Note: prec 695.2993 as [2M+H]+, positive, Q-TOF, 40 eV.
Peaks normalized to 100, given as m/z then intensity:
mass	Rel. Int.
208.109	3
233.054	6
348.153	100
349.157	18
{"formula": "C15H20F3N3O3", "smiles": "N1(C(=O)NCc2ccncc2OCC(F)(F)F)CC(C)OC(C)C1"}
